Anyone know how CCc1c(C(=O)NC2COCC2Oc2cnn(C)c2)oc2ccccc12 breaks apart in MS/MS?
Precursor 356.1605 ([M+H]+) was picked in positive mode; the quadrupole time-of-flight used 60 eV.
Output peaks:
91.054[0.47] (C7H7+)
99.055[0.04] (C4H7N2O+)
102.047[0.04] (C8H6+)
103.054[0.03] (C8H7+)
111.055[0.04] (C5H7N2O+)
115.055[1.00] (C9H7+)
117.070[0.91] (C9H9+)
127.055[0.57] (C10H7+)
128.062[0.33] (C10H8+)
129.070[0.03] (C10H9+)
131.048[0.06] (C9H7O+)
144.058[0.10]
145.065[0.30] (C10H9O+)
155.049[0.05] (C11H7O+)
173.060[0.51] (C11H9O2+)
